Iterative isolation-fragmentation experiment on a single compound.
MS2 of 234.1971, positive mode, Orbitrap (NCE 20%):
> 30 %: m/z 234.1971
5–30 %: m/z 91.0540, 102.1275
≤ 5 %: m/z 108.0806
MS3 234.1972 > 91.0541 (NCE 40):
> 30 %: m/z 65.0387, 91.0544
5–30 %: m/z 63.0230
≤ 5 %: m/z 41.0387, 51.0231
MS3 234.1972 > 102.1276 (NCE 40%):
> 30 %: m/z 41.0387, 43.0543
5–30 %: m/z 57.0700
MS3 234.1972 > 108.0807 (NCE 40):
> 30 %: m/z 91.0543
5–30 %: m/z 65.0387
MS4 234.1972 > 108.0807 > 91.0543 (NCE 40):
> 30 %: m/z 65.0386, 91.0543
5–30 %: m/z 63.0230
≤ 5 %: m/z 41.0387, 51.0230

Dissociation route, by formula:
C14H24N3+ -(C7H17N3)-> C7H7+
C14H24N3+ -(C8H8N2)-> C6H16N+
C14H24N3+ -(C7H14N2)-> C7H10N+ -(H3N)-> C7H7+
Selected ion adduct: [M+H]+
Write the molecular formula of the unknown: C14H23N3
What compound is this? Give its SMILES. CCCCCCNC(N)=NCc1ccccc1
Any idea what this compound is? 1-Benzyl-3-hexylguanidine
